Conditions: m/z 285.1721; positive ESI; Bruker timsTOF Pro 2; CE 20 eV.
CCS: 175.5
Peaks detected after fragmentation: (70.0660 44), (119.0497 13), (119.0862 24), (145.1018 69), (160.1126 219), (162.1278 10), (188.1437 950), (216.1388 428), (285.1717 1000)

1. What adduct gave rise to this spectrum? [M+H]+
2. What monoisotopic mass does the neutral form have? 284.1637
3. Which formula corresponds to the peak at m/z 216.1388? C14H18NO+
4. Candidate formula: C16H20N4O
5. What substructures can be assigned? amide; benzene ring; pyrrolidine
6. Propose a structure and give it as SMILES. Cc1ccccc1C1CCN(C(=O)C(C)n2cncn2)C1
